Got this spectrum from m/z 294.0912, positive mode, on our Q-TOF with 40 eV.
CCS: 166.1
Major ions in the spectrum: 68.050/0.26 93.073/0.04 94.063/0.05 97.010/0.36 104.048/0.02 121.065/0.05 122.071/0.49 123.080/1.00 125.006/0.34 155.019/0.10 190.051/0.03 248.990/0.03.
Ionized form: [M+H]+. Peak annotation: 125.006 C6H5OS+; 122.071 C6H8N3+; 97.010 C5H5S+. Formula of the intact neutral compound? C13H15N3O3S. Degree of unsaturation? 8. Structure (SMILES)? COc1ccccc1S(=O)(=O)Cc1nc(C2CC2)n[nH]1.
